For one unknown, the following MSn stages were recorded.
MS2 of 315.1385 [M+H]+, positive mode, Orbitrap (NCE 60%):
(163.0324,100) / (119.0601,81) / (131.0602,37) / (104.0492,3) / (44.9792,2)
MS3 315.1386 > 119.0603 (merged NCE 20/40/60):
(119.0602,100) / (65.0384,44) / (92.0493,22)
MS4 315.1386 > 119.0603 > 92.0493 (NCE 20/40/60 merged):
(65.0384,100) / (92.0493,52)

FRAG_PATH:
C15H19N6S+ -(C8H12N4S)-> C7H7N2+ -(CHN)-> C6H6N+
Formula: C15H18N6S
Name: 2-[(1-cyclohexyltetrazol-5-yl)sulfanylmethyl]-1H-benzimidazole
Smiles: c1ccc2[nH]c(CSc3nnnn3C3CCCCC3)nc2c1
